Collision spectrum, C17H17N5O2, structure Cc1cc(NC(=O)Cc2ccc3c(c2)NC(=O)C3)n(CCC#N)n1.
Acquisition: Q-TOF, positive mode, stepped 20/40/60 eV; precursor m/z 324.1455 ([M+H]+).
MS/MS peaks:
# S >30%
98.0715 [C4H8N3+], 146.0607 [C9H8NO+], 151.0984 [C7H11N4+], 324.1458 [C17H18N5O2+]
# M 5-30%
91.0544 [C7H7+], 110.0717 [C5H8N3+], 118.0653 [C8H8N+], 124.0509 [C5H6N3O+], 134.0718 [C7H8N3+], 177.0778 [C8H9N4O+], 253.1086 [C14H13N4O+], 271.1194 [C14H15N4O2+]
Ion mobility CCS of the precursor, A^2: 183.5
